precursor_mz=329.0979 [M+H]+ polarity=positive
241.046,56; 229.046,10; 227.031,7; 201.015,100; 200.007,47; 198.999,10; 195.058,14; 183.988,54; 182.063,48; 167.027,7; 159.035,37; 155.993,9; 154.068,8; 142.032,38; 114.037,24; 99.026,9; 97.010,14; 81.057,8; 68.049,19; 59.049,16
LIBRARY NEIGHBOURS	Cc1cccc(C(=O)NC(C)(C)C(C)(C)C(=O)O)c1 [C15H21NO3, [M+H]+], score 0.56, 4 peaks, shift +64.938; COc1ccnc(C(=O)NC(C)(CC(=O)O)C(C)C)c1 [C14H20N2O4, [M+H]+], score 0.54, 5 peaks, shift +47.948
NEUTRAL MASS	328.0915
FORMULA	C14H20N2O3S2
FRAGMENTS	241.046 C10H13N2OS2+; 201.015 C7H9N2OS2+; 183.988 C7H6NOS2+
GROUPS	ester, methoxy, thioether, pyrimidine
SMILES	CCn1c(SC(CC)C(=O)OC)nc2c(c1=O)SC(C)C2
INSTRUMENT	Orbitrap ID-X
COLLISION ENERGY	60% (normalized)
